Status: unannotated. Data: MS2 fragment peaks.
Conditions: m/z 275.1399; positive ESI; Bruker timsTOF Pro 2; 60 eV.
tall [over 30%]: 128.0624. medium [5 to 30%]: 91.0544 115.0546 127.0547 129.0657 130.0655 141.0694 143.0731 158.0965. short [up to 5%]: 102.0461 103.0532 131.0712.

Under [M+H]+, neutral M equals 275.1399 - 1.0073 = 274.1326 Da.
Formula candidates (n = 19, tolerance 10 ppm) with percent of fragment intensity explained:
C15H18N2O3 +3.2 ppm, 99%
C13H15FN6 -5.8 ppm, 92%
C9H19N6O2P +7.0 ppm, 80%
C8H15FN8O2 +8.8 ppm, 98%
Assigned: C15H18N2O3; ppm error +3.2; rings + double bonds 8.
The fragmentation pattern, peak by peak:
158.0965 C11H12N+, loss of C4H7NO3
143.0731 C10H9N+, loss of C5H10NO3
130.0655 C9H8N+, loss of C6H11NO3
128.0624 C10H8+, loss of C5H11N2O3
127.0547 C10H7+, loss of C5H12N2O3
115.0546 C9H7+, loss of C6H12N2O3
91.0544 C7H7+, loss of C8H12N2O3; benzyl/tropylium
Fragment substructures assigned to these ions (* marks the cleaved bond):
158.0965 *N1Cc2ccccc2C2(CC2)C1
115.0546 *c1ccccc1C1(*)CC1
91.0544 *Cc1ccccc1*
Best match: methyl N-(2-{2',3'-dihydro-1'H-spiro[cyclopropane-1,4'-isoquinolin]-2'-yl}-2-oxoethyl)carbamate (C15H18N2O3), SMILES O=C(CNC(=O)OC)N1Cc2ccccc2C2(CC2)C1
